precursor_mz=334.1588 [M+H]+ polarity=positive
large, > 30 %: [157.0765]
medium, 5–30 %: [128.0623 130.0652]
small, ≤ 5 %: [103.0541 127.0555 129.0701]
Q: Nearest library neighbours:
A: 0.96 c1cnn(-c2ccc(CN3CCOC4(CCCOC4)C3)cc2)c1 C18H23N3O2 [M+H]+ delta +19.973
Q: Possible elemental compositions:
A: C12H26F2NO5P (-0.4 ppm), C25H19N (-0.7 ppm), C17H23N3O2S (+1.3 ppm), C14H24FN3O3S (-2.2 ppm), C15H25FNO4P (+3.0 ppm); 46 CHNOPSFCl formulas within 10 ppm
Q: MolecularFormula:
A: C17H23N3O2S
Q: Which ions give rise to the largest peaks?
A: 157.0765 C10H9N2+
Q: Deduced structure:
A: CC(C(=O)NC(C)(C)C)S(=O)Cc1ccc(-n2cccn2)cc1
Q: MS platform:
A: Bruker timsTOF Pro 2
Q: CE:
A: 40 eV
Q: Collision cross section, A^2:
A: 252.1
